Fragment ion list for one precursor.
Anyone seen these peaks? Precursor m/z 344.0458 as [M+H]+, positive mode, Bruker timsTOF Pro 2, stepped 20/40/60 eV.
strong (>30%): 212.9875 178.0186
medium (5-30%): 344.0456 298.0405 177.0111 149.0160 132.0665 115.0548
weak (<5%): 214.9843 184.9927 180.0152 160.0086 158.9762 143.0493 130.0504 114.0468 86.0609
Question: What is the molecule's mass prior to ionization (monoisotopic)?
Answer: 343.0378
Question: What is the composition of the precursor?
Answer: C15H16Cl2NO4+
Question: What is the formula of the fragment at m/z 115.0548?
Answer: C9H7+
Question: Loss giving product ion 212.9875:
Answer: C5H9NO3
Question: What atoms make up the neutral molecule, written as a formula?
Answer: C15H15Cl2NO4
Question: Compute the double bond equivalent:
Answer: 8
Question: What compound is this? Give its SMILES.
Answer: O=C(O)C1CN(C(=O)C2CC2c2ccc(Cl)cc2Cl)CCO1
Question: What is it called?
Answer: 4-[2-(2,4-dichlorophenyl)cyclopropanecarbonyl]morpholine-2-carboxylic acid
